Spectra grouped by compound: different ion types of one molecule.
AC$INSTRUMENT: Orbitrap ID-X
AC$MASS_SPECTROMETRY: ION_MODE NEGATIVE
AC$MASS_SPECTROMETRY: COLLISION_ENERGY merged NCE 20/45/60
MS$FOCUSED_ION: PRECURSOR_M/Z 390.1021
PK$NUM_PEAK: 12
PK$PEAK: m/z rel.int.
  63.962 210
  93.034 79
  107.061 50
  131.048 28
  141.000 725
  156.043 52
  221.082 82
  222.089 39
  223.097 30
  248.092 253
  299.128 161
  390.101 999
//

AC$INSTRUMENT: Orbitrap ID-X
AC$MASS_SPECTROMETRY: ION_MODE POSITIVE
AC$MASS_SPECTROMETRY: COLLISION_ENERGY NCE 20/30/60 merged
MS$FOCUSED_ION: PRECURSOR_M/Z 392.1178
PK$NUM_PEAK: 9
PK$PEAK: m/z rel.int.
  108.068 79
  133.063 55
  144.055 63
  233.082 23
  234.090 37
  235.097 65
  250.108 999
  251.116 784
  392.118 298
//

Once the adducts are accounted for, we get 391.1094 from 390.1021 as [M-H]-, 391.1105 from 392.1178 as [M+H]+.
What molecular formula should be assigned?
C20H17N5O2S
Assigned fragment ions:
from the [M-H]- precursor, 248.092 C14H10N5-, 156.043 C8H4N4-, 107.061 C6H7N2-, 63.962 O2S-
What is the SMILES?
Nc1ccc(Nc2nc3ccccc3nc2NS(=O)(=O)c2ccccc2)cc1
